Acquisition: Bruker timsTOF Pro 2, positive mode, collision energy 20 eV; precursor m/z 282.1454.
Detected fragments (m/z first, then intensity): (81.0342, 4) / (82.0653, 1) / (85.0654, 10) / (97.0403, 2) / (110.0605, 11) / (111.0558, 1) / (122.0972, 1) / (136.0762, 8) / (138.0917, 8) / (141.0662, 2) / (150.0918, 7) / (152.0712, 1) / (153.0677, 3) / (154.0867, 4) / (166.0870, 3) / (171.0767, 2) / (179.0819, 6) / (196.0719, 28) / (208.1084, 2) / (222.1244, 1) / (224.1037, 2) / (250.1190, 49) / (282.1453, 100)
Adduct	[M+H]+
Fragments	250.1190 C12H16N3O3+; 196.0719 C8H10N3O3+; 154.0867 C8H12NO2+; 150.0918 C9H12NO+; 138.0917 C8H12NO+; 136.0762 C8H10NO+; 110.0605 C6H8NO+; 85.0654 C5H9O+
Formula	C13H19N3O4
Smiles	C1CC1C(OC)C(=O)N1CC(OCc2nnc(C)o2)C1
